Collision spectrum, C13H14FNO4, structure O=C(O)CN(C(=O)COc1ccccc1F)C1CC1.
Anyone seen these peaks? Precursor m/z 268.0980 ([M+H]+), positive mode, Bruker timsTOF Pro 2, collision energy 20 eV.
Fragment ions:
268.100 = 5 [C13H15FNO4+], 240.104 = 10 [C12H15FNO3+], 222.093 = 9 [C12H13FNO2+], 194.098 = 11 [C11H13FNO+], 153.070 = 3, 128.071 = 50 [C6H10NO2+], 125.040 = 100 [C7H6FO+], 116.071 = 21 [C5H10NO2+], 100.076 = 9 [C5H10NO+], 97.045 = 11 [C6H6F+], 95.029 = 2 [C6H4F+], 70.065 = 11 [C4H8N+]
Ion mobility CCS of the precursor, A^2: 156.6
